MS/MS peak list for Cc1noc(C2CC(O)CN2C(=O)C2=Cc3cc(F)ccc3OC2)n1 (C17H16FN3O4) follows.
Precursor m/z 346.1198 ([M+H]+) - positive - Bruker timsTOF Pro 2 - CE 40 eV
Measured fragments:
101.0397; 2% / 133.0455; 35% / 149.0406; 68% / 177.0355; 100%
Collision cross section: 180.7
